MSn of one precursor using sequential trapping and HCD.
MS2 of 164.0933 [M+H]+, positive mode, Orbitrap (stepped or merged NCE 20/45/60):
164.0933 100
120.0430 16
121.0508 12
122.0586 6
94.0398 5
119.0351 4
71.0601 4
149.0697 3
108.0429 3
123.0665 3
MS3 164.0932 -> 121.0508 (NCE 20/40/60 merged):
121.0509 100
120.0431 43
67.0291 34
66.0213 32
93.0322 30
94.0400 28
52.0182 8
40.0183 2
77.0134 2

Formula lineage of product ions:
C7H10N5+ -(C2H5N)-> C5H5N4+
Q: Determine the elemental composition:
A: C7H9N5
Q: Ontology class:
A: Organoheterocyclic compounds > Imidazopyrimidines > Purines and purine derivatives
Q: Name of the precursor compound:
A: 6-dimethylaminopurine
Q: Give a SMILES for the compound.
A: CN(C)c1ncnc2nc[nH]c12
